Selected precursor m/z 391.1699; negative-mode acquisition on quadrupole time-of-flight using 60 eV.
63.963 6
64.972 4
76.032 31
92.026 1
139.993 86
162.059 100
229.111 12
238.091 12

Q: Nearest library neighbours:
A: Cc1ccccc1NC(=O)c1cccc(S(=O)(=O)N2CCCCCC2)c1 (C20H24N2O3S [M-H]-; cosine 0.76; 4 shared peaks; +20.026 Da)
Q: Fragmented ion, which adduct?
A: [M-H]-
Q: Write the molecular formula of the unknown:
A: C20H28N2O4S
Q: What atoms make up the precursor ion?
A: C20H27N2O4S-
Q: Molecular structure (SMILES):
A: O=C(NC1CCOC1C1CC1)c1ccc(S(=O)(=O)N2CCCCCC2)cc1
